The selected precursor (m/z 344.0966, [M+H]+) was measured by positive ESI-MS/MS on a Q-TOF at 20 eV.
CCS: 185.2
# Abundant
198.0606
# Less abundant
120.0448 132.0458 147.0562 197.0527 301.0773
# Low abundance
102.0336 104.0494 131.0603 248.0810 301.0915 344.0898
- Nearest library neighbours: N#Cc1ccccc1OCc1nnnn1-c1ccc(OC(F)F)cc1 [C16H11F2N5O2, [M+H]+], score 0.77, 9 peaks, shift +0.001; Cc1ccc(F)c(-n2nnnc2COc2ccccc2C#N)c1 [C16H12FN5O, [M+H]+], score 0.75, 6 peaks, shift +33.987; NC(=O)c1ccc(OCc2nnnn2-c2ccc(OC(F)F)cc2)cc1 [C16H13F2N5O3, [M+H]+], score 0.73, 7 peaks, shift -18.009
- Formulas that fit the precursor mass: C16H11F2N5O2 (+3.6 ppm), C8H16ClF2N9S (-3.7 ppm), C10H16F3N5O3S (-9.5 ppm); 80 CHNOPSFCl formulas within 10 ppm
- Provide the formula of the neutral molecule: C16H11F2N5O2
- What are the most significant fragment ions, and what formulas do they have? 120.0448 C7H6NO+
- SMILES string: N#Cc1ccc(OCc2nnnn2-c2ccc(OC(F)F)cc2)cc1
